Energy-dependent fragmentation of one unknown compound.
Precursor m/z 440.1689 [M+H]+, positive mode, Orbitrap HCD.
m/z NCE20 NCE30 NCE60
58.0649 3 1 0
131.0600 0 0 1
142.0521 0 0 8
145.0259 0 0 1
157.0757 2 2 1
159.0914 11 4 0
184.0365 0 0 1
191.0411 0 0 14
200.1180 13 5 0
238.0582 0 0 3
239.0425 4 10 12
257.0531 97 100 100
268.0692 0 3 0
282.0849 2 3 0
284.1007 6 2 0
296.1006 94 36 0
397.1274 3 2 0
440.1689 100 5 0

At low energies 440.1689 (C23H21F3N5O+) dominates the spectrum; 257.0531 (C14H7F2N2O+) does so at high energies.
Fragment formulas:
296.1006 C14H13F3N3O+, 257.0531 C14H7F2N2O+, 239.0425 C11H6F3N2O+, 200.1180 C12H14N3+, 191.0411 C10H5F2N2+, 159.0914 C10H11N2+
Candidate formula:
C23H20F3N5O
Structural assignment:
N#Cc1ccc(N2CCCN(C(=O)c3ccn(-c4cccc(C(F)(F)F)c4)n3)CC2)cc1
